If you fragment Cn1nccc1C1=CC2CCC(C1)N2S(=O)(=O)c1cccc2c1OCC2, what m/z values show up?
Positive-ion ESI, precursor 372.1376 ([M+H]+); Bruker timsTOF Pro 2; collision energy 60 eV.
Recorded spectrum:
major, above 30% of base peak | 91.0545 147.0923 160.0876 174.1029
moderate, 5-30% | 117.0578 119.0498 119.0609 131.0605 133.0770 161.1088 162.1150
CCS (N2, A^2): 187.7
